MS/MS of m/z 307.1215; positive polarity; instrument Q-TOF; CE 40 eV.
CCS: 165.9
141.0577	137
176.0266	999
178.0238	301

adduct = [M+H]+
neutral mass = 306.1135
formula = C16H19ClN2O2
smiles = COC1CC(CO)N(Cc2cc(Cl)cc3cccnc23)C1
